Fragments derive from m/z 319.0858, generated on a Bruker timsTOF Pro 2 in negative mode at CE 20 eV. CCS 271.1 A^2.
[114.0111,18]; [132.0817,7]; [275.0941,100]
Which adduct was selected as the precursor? [M-H]-. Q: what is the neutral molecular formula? C16H17ClN2O3. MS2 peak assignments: 275.0941 C15H16ClN2O-; 132.0817 C9H10N-; 114.0111 C5H5ClN-. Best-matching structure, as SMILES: Cc1cc(C)cc(C(NC(=O)c2cc(Cl)cn2C)C(=O)O)c1. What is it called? 2-[(4-chloro-1-methyl-1H-pyrrol-2-yl)formamido]-2-(3,5-dimethylphenyl)acetic acid.
